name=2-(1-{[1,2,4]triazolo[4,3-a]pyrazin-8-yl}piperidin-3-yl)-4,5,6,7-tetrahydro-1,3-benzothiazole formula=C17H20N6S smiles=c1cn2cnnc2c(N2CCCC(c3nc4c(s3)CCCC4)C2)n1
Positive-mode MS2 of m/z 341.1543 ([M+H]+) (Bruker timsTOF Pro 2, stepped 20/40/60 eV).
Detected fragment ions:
High [above 30% of base peak]: 206.100 [C12H16NS+] 341.155 [C17H21N6S+]
Mid [5-30%]: 121.051 [C5H5N4+] 140.054 [C7H10NS+] 144.084 150.038 [C8H8NS+] 190.071 191.077 [C11H13NS+] 192.083 [C11H14NS+] 202.107
Low [below 5%]: 148.063 [C6H6N5+]
CCS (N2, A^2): 175.4
